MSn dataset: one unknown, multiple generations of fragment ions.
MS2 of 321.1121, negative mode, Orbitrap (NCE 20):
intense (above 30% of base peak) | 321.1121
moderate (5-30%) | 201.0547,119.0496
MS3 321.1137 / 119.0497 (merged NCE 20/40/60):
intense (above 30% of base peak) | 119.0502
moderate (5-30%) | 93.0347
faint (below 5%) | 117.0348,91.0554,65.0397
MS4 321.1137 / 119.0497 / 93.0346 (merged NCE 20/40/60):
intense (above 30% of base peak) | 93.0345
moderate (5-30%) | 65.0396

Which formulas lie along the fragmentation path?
C20H17O4-, minus C12H10O3 gives C8H7O-, minus C2H2 gives C6H5O-
{"adduct": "[M-H]-", "formula": "C20H18O4", "class": "Phenylpropanoids and polyketides > Linear 1,3-diarylpropanoids", "np_class": "Shikimates and Phenylpropanoids / Flavonoids / Chalcones", "smiles": "CC1(C)C=Cc2c(ccc(C(=O)C=Cc3ccc(O)cc3)c2O)O1", "name": "Isobavachromene"}
